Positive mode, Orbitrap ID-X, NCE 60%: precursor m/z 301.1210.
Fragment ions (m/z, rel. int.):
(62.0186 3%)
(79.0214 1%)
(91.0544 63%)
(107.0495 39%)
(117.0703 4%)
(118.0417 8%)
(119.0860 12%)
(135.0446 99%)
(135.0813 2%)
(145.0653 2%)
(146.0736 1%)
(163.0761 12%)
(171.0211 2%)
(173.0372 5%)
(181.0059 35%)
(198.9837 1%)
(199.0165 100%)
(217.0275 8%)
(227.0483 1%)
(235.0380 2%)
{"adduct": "[M+H]+", "formula": "C14H21O5P", "groups": "ester; benzene ring", "smiles": "CCOC(=O)c1ccc(CP(=O)(OCC)OCC)cc1"}
